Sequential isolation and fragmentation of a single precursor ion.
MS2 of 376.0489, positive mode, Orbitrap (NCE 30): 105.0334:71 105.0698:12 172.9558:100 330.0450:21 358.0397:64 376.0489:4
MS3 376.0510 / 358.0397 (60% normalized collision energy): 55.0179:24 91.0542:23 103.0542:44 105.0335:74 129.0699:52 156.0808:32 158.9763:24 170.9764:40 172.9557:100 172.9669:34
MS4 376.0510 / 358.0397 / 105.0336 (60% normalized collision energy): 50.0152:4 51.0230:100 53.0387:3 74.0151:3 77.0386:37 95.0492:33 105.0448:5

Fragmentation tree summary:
C19H16Cl2NO3+, minus H2O gives C19H14Cl2NO2+
Determine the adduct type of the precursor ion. [M+H]+. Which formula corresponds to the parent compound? C19H15Cl2NO3. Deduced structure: O=C(O)CCCc1nc(-c2ccc(Cl)c(Cl)c2)c(-c2ccccc2)o1.
